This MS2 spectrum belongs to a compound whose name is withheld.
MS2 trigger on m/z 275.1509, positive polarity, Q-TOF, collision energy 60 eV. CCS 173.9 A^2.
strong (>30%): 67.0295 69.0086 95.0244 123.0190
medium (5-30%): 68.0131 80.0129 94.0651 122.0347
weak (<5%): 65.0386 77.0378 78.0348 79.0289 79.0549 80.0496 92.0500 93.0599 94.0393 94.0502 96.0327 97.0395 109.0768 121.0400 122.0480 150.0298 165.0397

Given [M+H]+, one obtains M = 275.1509 - 1.0073 = 274.1436 Da.
Formula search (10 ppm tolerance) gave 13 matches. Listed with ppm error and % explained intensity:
C11H19FN4O3 -1.8 ppm, 83%
C14H18N4O2 +2.4 ppm, 100%
C12H23N2O3P -3.7 ppm, 85%
Peak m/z 165.0397 is consistent with C6H5N4O2+, a subformula of C14H18N4O2 but not of C12H23N2O3P.
The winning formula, C14H18N4O2, shows a +2.4 ppm deviation and RDBE 8.
Product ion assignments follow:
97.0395 C4H5N2O+, loss of C10H14N2O
95.0244 C4H3N2O+, loss of C10H16N2O
80.0129 C4H2NO+, loss of C10H17N3O
69.0086 C2HN2O+, loss of C12H18N2O
67.0295 C3H3N2+, loss of C11H16N2O2
Substructure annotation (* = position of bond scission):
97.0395 *c1ccc(=O)n(*)n1
95.0244 *c1ccc(=O)n(*)n1
69.0086 *c1noc(*)n1
ID: C(CC)n1nc(-c2nc(C3CC3(C)C)no2)ccc1=O  FORMULA: C14H18N4O2
